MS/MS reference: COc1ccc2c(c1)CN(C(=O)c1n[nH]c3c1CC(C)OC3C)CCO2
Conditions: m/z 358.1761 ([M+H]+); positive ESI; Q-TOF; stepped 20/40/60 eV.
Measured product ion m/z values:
strong (>30%): 222.1244 [C11H16N3O2+] 178.0983 [C9H12N3O+]
medium (5-30%): 358.1761 [C19H24N3O4+] 179.0851 135.0559 [C7H7N2O+] 134.0718 [C7H8N3+]
CCS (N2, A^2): 188.1
